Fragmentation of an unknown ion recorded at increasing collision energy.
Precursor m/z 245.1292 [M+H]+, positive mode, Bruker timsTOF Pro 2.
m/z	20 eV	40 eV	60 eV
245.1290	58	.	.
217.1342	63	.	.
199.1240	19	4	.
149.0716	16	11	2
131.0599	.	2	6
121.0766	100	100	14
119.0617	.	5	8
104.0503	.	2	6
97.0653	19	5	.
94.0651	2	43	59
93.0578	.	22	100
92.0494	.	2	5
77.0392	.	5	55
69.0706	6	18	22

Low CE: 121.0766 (C7H9N2+) most intense. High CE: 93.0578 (C6H7N+) most intense.
Base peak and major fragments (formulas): 217.1342 C13H17N2O+, 199.1240 C13H15N2+, 149.0716 C8H9N2O+, 121.0766 C7H9N2+, 97.0653 C6H9O+, 94.0651 C6H8N+, 93.0578 C6H7N+, 77.0392 C6H5+. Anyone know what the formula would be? C14H16N2O2. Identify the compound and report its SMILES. C1CCCC1C(=O)N1CC(=O)Nc2ccccc21.
